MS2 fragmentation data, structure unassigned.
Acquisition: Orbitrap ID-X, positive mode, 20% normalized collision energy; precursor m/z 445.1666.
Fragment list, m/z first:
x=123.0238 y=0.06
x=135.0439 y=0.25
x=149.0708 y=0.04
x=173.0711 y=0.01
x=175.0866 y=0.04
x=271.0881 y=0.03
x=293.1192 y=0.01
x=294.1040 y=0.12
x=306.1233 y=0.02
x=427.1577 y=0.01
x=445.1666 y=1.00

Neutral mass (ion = [M+H]+): 445.1666 - 1.0073 = 444.1593 Da.
Of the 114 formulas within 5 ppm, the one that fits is C25H21FN4O3 (-1.0 ppm, RDBE 17).
Fragment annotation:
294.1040 C17H13FN3O+, loss of C8H9NO2
175.0866 C10H11N2O+, loss of C15H11FN2O2
149.0708 C8H9N2O+, loss of C17H13FN2O2
135.0439 C8H7O2+, loss of C17H15FN4O; methylenedioxybenzyl or methoxybenzoyl
Pieces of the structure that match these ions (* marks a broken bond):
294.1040 *N=C(c1ccccc1F)c1c(C)[nH]n(-c2ccccc2)c1=O
175.0866 *c1c(C)[nH]n(-c2ccccc2)c1=O
135.0439 *C(=O)c1cccc(OC)c1
In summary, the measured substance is [nH]1c(C)c(C(=NNC(=O)c2cccc(OC)c2)c2ccccc2F)c(=O)n1-c1ccccc1, of composition C25H21FN4O3.
